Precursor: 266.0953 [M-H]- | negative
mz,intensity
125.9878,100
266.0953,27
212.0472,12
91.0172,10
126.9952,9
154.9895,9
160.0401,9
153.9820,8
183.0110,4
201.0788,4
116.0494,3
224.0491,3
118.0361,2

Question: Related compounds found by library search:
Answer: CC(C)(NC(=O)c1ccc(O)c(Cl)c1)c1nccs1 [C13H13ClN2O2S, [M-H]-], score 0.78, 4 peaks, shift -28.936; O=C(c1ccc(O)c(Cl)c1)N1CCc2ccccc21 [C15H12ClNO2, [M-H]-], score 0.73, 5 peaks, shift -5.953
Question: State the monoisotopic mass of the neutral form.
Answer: 267.1026
Question: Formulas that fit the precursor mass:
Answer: C14H18ClNO2 (-0.1 ppm), C15H13N3O2 (+6.7 ppm), C12H14F5N (-7.7 ppm); 20 CHNOPSFCl formulas within 10 ppm
Question: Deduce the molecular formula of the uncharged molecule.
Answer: C14H18ClNO2
Question: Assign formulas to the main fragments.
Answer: 212.0472 C10H11ClNO2-; 201.0788 C12H11NO2-; 160.0401 C9H6NO2-; 154.9895 C7H4ClO2-; 153.9820 C7H3ClO2-; 126.9952 C6H4ClO-; 125.9878 C6H3ClO-; 91.0172 C6H3O-
Question: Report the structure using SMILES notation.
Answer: CCCN(CC1CC1)C(=O)c1ccc(Cl)cc1O
Question: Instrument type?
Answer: Bruker timsTOF Pro 2
Question: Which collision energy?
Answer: 40 eV
Question: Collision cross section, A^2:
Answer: 161.8
